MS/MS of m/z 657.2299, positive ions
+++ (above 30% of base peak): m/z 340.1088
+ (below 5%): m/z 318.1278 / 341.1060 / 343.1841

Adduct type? [2M+Na]+
Neutral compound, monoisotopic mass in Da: 317.1198
Chemical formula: C16H19N3O2S
What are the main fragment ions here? 340.1088 C16H19N3NaO2S+
Instrument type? Bruker timsTOF Pro 2
CE: 20 eV
CCS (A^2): 249.1
